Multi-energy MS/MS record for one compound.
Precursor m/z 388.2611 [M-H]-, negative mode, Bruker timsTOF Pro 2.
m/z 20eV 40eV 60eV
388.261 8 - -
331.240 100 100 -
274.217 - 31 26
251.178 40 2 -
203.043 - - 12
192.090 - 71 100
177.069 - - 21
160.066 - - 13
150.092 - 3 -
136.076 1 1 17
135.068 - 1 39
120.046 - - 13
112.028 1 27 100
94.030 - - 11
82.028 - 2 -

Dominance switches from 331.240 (C20H31N2O2-) to 112.028 (C4H4N2O2-) across the collision energy range.
1. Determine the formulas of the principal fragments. 331.240 C20H31N2O2-; 251.178 C14H23N2O2-; 192.090 C10H12N2O2-; 136.076 C8H10NO-; 135.068 C8H9NO-; 120.046 C7H6NO-; 112.028 C4H4N2O2-; 94.030 C5H4NO-
2. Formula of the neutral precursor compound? C22H35N3O3
3. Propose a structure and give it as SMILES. CCc1cc(C(=O)N(CC(=O)NC)CC2CCC(C(C)C)CC2)cn(C)c1=O
